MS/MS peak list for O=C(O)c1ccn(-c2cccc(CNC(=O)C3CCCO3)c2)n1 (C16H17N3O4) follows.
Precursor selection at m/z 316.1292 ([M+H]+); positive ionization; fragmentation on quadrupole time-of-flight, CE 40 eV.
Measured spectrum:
201.0666 [53]
200.0824 [14]
185.0716 [100]
183.0559 [19]
157.0762 [6]
156.0686 [6]
155.0610 [6]
142.0532 [2]
130.0659 [10]
89.0393 [2]
71.0500 [4]
CCS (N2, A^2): 172.2
